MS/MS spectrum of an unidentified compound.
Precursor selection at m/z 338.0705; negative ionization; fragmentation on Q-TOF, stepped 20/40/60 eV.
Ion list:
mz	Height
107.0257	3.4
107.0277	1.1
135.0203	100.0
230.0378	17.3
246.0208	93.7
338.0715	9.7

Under [M-H]-, neutral M equals 338.0705 + 1.0073 = 339.0778 Da.
Taking C18H14ClN3O2 from the 88 candidates at 10 ppm (+0.9 ppm error, RDBE 13).
How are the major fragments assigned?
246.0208 C12H7ClN2O2-, loss of C6H6N
135.0203 C6H3N2O2-, loss of C12H10ClN
107.0257 C5H3N2O-, loss of C13H10ClNO
Putative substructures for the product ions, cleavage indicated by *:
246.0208 *Oc1cccnc1NC(=O)c1ccc(Cl)cc1
135.0203 *Oc1cccnc1NC(*)=O
107.0257 *Nc1ncccc1O*
The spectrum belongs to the C18H14ClN3O2 compound c1(NC(=O)c2ccc(Cl)cc2)ncccc1OCc1ccncc1.
